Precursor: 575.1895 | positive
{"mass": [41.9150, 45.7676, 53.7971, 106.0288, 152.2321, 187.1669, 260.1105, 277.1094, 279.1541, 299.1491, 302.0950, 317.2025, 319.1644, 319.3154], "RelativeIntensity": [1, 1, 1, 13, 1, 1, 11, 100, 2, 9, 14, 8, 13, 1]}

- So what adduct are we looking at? [2M+Na]+
- Anyone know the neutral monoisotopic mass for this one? 276.1011
- What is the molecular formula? C16H12N4O
- Report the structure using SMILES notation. n1cccc(C(=O)Nc2ccc(-c3ccccn3)cn2)c1
- Instrument: Bruker timsTOF Pro 2
- CE: 40 eV
- Collision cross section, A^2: 232.2
